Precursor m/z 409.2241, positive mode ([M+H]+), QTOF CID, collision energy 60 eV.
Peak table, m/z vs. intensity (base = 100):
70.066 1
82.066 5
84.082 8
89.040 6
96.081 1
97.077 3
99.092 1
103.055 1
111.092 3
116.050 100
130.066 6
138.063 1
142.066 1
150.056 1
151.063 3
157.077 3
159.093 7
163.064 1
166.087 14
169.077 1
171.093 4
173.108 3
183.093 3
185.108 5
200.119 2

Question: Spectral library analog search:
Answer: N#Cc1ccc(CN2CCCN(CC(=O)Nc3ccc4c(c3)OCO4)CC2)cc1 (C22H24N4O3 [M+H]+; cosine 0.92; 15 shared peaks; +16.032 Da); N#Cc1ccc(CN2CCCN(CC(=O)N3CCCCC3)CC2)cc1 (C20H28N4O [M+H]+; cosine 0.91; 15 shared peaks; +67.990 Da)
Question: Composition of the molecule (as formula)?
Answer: C23H28N4O3
Question: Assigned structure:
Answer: COc1ccc(NC(=O)CN2CCCN(Cc3ccc(C#N)cc3)CC2)cc1OC
